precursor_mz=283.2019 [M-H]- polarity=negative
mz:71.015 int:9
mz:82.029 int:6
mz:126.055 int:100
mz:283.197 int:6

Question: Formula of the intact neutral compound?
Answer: C15H28N2O3
Question: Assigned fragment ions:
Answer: 126.055 C6H8NO2-; 82.029 C4H4NO-; 71.015 C3H3O2-
Question: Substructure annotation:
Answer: carboxylic acid; amide; tertiary amine; pyrrolidine
Question: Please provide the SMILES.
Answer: CC(C)CN(CC(C)C)C(=O)CN1CCC(C(=O)O)C1
Question: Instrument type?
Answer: Bruker timsTOF Pro 2
Question: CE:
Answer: 40 eV
Question: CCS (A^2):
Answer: 183.1
